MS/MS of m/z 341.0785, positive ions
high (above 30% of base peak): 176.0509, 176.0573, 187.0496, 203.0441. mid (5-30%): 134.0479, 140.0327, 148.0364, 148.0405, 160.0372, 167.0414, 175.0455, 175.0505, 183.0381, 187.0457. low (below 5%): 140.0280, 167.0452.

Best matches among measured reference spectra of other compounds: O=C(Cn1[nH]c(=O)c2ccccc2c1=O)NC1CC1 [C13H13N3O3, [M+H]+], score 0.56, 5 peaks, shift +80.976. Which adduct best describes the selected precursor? [M+H]+. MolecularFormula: C12H15F3N2O4S. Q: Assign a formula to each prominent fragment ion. 160.0372 C7H5F3N+. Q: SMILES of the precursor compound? COC(C)C(=O)Nc1cc(C(F)(F)F)ccc1NS(C)(=O)=O. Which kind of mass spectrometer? Bruker timsTOF Pro 2. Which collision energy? 60 eV. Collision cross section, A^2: 169.7.
